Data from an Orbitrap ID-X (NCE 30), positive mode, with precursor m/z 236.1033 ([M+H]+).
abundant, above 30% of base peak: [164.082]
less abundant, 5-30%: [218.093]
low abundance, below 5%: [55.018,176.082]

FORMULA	C11H13N3O3
PRECURSOR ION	C11H14N3O3+
RDBE	7
SMILES	Cc1cc(=O)n(CCC(=O)O)c2nn(C)cc12
